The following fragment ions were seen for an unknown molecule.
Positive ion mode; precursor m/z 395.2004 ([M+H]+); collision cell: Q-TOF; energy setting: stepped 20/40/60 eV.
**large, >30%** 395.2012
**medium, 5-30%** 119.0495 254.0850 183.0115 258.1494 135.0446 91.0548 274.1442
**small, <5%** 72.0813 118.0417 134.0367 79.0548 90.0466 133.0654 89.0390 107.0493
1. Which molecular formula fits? C20H30N2O4S
2. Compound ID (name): N,N-diethyl-4-methyl-3-{7-oxa-2-azaspiro[4.5]decane-2-carbonyl}benzene-1-sulfonamide
3. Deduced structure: CCN(CC)S(=O)(=O)c1ccc(C)c(C(=O)N2CCC3(CCCOC3)C2)c1
